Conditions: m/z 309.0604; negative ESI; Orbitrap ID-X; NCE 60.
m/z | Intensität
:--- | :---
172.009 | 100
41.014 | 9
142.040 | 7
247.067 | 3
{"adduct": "[M-H]-", "formula": "C16H11FN4S", "smiles": "Fc1ccc(CSc2nnc3c(n2)[nH]c2ccccc23)cc1"}
